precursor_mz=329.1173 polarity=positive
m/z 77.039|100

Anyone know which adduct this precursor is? [M+H]+. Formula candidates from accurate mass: C14H26ClFOS2 (+0.8 ppm), C13H26FO2PS2 (+1.3 ppm), C15H16N6OS (-1.8 ppm), C14H20N2O5S (+2.2 ppm), C20H13FN4 (-7.3 ppm); 66 CHNOPSFCl formulas within 10 ppm. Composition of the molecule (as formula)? C14H20N2O5S. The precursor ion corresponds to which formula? C14H21N2O5S+. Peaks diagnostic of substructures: 77.039 = phenyl. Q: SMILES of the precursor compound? C(=O)(CCNS(=O)(=O)c1ccccc1)NC(C)C(=O)OCC. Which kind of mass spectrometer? Bruker timsTOF Pro 2. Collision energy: 60 eV. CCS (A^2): 173.2.
